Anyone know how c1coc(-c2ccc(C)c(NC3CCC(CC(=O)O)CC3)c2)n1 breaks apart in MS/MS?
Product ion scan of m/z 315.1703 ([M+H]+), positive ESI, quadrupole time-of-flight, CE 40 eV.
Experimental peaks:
79.054 5 C6H7+
81.070 18 C6H9+
95.086 9 C7H11+
105.070 2 C8H9+
120.081 5 C8H10N+
130.065 4 C9H8N+
132.068 6 C8H8N2+
146.084 6 C9H10N2+
158.060 5 C10H8NO+
160.063 6 C9H8N2O+
175.087 100 C10H11N2O+
CCS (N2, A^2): 171.7
